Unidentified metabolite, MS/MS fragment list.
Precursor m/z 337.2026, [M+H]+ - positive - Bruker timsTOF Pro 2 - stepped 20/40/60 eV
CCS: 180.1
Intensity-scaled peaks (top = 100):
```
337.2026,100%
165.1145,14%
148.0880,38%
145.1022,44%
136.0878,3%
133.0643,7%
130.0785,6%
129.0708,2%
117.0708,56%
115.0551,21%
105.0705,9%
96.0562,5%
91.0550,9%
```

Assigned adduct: [M+H]+. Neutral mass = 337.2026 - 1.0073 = 336.1953 Da.
For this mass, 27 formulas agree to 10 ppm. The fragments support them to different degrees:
C20H24N4O +0.9 ppm, 100%
C17H25FN4O2 -2.5 ppm, 100%
C13H21FN10 +5.5 ppm, 100%
Fragment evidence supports C20H24N4O and C13H21FN10 equally; accepted formula C20H24N4O at +0.9 ppm with RDBE 11.
Product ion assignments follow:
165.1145 C8H13N4+, loss of C12H12O
148.0880 C8H10N3+, loss of C12H15NO
145.1022 C11H13+, loss of C9H12N4O
133.0643 C9H9O+, loss of C11H16N4
130.0785 C10H10+, loss of C10H15N4O
117.0708 C9H9+, loss of C11H16N4O
115.0551 C9H7+, loss of C11H18N4O
105.0705 C8H9+, loss of C12H16N4O
91.0550 C7H7+, loss of C13H18N4O
Product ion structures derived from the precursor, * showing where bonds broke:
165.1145 *N1CCCC1c1ccc(N)nn1
145.1022 *C1(c2ccccc2C)CCC1
130.0785 *c1ccccc1C1(*)CCC1
91.0550 *c1ccccc1C
Formula C20H24N4O - structure C1(C(=O)N2CCCC2c2ccc(N)nn2)(c2ccccc2C)CCC1.
